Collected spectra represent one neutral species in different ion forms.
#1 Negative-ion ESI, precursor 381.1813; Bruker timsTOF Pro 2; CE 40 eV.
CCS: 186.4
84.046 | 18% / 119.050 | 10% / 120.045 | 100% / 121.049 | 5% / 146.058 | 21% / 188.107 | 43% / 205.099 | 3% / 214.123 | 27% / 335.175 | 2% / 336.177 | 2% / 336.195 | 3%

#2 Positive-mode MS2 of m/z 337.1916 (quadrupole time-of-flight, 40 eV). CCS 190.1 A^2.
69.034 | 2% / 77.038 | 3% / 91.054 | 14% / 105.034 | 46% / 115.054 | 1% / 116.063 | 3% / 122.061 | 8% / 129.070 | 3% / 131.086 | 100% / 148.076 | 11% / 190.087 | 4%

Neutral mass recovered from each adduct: 336.1831 from 381.1813 as [M+HCOO]-, 336.1843 from 337.1916 as [M+H]+.
Elemental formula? C21H24N2O2
Peak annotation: from the [M+HCOO]- precursor, 214.123 C14H16NO-, 188.107 C12H14NO-, 120.045 C7H6NO-, 119.050 C8H7O-, 84.046 C4H6NO-
Best-matching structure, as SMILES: CC(CC(=O)NC1CCCc2ccccc21)NC(=O)c1ccccc1
